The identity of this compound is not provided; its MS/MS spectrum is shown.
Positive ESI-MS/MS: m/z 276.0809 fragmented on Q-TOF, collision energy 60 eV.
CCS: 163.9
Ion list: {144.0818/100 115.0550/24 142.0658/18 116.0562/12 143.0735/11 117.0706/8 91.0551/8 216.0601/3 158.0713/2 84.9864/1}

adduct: [M+H]+
fragments: 117.0706 C9H9+, 115.0550 C9H7+, 91.0551 C7H7+
diagnostic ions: 91.0551 = benzyl/tropylium
formula: C13H13N3O2S
smiles: O=C(O)CSc1nc(-c2ccc3c(c2)CCC3)n[nH]1
